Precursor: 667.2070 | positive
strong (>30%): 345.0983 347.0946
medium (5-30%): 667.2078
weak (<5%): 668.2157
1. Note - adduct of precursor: [2M+Na]+
2. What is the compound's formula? C16H19ClN2O3
3. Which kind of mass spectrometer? Bruker timsTOF Pro 2
4. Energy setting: 20 eV
5. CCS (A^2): 232.7
